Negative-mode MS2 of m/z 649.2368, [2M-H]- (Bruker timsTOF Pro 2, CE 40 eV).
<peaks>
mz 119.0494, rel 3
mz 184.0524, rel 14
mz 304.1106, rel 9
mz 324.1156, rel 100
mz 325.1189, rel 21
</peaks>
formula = C18H16FN3O2
precursor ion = C36H31F2N6O4-
rdbe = 12
groups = amide, phenol, benzene ring, pyrazole, aryl fluoride
smiles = CC(NC(=O)c1c[nH]nc1-c1ccccc1F)c1cccc(O)c1
